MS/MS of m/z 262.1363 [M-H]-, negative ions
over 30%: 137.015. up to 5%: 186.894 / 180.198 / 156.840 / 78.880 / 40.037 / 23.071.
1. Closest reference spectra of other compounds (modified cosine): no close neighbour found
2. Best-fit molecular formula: C14H18FN3O
3. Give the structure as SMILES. O=C(Nc1cncc(F)c1)N1CC2CCCCC2C1
4. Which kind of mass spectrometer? Bruker timsTOF Pro 2
5. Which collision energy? 40 eV
6. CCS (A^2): 174.2
